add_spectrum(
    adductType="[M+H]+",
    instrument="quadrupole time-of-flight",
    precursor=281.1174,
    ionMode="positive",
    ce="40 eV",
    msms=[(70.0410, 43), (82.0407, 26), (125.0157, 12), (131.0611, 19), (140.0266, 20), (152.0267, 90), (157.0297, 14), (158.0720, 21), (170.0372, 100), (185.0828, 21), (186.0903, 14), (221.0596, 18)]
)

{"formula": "C13H17ClN4O", "smiles": "CC(C)n1ncnc1CNc1cccc(CO)c1Cl"}
